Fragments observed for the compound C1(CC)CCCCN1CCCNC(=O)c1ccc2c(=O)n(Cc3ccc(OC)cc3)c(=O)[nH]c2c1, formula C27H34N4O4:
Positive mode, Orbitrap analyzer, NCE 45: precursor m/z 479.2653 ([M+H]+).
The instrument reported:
309.0868 : 1.00; 366.1443 : 0.93; 114.1274 : 0.28; 121.0647 : 0.08
